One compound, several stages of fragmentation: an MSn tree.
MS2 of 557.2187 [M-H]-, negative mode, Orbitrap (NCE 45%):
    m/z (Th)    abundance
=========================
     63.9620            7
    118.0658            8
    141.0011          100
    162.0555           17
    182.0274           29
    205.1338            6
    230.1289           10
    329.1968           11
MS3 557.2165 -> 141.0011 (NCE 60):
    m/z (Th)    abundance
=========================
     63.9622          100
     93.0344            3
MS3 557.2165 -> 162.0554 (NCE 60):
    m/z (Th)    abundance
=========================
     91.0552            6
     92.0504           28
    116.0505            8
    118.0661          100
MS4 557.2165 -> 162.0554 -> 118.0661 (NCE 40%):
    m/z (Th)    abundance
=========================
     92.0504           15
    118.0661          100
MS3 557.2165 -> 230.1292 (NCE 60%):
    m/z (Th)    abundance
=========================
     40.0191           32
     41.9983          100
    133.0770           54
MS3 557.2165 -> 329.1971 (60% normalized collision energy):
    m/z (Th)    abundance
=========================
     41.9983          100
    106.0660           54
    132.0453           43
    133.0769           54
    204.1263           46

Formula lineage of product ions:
C26H33N6O6S- -(C20H28N6O4)-> C6H5O2S-
C26H33N6O6S- -(C17H25N5O4S)-> C9H8NO2- -(CO2)-> C8H8N-
{"formula": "C26H34N6O6S", "smiles": "NC(N)=NCCCCC(=O)Nc1ccc(CC(NC(=O)C2CCCN2S(=O)(=O)c2ccccc2)C(=O)O)cc1"}
